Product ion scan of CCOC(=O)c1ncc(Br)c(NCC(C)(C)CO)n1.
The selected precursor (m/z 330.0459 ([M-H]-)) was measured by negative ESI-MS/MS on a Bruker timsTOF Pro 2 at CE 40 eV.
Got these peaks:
78.919:100[Br-] 243.973:38[C7H7BrN3O2-] 164.046:23[C7H6N3O2-] 171.953:14[C4H3BrN3-] 92.026:12 330.046:11[C12H17BrN3O3-] 136.014:4 164.054:3 215.940:2[C5H3BrN3O2-] 136.018:2
